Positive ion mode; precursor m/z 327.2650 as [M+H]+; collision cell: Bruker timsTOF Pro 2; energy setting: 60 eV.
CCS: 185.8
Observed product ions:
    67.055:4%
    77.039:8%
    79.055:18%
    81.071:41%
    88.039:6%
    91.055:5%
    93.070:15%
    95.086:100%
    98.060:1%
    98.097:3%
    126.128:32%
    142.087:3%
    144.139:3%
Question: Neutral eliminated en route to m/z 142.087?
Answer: C11H23NO
Question: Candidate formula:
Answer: C18H34N2O3
Question: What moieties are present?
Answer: alcohol; urea
Question: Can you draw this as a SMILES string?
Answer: CC(C)OC1CCC(NC(=O)N(C)CC2CCCCC2O)CC1
